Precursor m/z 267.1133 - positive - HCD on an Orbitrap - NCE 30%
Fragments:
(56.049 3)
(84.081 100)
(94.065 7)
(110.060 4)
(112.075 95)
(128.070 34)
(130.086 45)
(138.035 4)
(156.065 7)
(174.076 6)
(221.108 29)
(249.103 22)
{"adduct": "[M+H]+", "formula": "C13H15FN2O3", "smiles": "c1(F)ccccc1NC(=O)N1CCCC(C(=O)O)C1"}
